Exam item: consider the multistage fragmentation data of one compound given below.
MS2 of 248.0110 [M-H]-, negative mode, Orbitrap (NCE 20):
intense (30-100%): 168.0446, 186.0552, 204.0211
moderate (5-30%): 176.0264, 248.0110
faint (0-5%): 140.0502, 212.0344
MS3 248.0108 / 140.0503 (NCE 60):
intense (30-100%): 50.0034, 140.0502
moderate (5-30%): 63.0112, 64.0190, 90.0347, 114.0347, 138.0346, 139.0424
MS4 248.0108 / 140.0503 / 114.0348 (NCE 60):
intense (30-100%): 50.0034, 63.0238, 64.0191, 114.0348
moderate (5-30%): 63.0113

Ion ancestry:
C12H7ClNO3-, minus C2HClO3 gives C10H6N-, minus C2H2 gives C8H4N-
Formula	C12H8ClNO3
Smiles	O=C(O)c1ccc(=O)n(-c2cccc(Cl)c2)c1
